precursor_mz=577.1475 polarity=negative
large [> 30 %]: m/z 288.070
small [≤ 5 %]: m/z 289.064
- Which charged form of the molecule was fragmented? [2M-H]-
- Which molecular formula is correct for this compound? C15H15NO3S
- Fragment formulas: 288.070 C15H14NO3S-
- Instrument: Bruker timsTOF Pro 2
- Collision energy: 20 eV
- CCS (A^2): 239.4
